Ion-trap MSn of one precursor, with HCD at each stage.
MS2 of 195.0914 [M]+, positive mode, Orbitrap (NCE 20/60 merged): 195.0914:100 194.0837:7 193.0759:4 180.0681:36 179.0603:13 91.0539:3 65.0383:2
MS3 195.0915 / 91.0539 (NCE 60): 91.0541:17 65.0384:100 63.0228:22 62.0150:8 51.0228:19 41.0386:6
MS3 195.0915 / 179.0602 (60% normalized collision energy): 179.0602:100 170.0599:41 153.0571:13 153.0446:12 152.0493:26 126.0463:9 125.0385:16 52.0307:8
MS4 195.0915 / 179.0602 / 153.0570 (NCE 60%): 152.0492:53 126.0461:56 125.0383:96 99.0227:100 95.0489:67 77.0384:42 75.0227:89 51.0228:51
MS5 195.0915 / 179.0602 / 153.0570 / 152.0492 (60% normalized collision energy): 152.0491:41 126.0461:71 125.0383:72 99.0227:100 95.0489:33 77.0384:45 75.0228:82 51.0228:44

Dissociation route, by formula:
C13H11N2+, minus CH4 gives C12H7N2+, minus CN gives C11H7N+, minus H gives C11H6N+
Question: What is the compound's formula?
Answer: C13H11N2+
Question: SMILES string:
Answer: C[n+]1c2ccccc2nc2ccccc21
Question: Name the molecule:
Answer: 5-methylphenazin-5-ium
